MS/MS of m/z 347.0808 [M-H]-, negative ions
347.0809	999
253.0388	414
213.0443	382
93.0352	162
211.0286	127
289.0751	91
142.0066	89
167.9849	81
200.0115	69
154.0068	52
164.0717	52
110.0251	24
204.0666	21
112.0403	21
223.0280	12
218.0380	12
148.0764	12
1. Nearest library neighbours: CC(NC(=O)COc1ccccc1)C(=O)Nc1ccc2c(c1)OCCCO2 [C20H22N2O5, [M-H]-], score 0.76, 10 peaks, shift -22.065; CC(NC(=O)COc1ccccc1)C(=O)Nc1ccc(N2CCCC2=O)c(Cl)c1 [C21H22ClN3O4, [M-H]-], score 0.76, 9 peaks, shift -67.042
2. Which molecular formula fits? C17H17ClN2O4
3. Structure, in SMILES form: CC(NC(=O)COc1ccccc1)C(=O)Nc1ccc(O)c(Cl)c1
4. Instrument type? Bruker timsTOF Pro 2
5. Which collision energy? 20 eV
6. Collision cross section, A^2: 183.0
